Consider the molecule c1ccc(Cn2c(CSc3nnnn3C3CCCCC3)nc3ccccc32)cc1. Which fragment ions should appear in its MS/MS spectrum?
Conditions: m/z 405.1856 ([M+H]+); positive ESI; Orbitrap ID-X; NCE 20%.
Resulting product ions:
91.0538;0.15
170.0382;0.03
221.1072;0.08
253.0792;1.00
405.1861;0.11
